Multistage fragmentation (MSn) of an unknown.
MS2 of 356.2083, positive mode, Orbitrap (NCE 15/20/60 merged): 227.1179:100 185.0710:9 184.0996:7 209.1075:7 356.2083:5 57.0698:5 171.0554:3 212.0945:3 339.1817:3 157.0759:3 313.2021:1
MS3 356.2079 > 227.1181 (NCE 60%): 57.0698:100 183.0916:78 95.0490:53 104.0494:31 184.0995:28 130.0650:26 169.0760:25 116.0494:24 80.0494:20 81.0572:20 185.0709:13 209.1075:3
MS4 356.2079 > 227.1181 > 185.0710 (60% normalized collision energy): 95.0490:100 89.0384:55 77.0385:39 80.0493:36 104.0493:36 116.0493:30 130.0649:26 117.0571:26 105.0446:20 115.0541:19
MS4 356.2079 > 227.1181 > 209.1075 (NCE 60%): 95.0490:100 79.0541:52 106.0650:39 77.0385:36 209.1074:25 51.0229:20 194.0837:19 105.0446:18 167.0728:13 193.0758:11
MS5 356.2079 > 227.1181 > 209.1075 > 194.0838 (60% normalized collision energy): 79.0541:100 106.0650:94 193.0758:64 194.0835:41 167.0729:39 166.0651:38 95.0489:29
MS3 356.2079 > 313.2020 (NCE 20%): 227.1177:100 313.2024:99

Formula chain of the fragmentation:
C19H26N5O2+ -(C5H11N3O)-> C14H15N2O+ -(C3H6)-> C11H9N2O+
C19H26N5O2+ -(C5H11N3O)-> C14H15N2O+ -(H2O)-> C14H13N2+ -(CH3)-> C13H10N2+
C19H26N5O2+ -(CHNO)-> C18H25N4O+
What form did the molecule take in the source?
[M+H]+
Based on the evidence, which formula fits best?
C19H25N5O2
Propose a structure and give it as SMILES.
CC(C)(C)c1nn(-c2ccccc2)cc1C(=O)NC1CCN(C(N)=O)C1
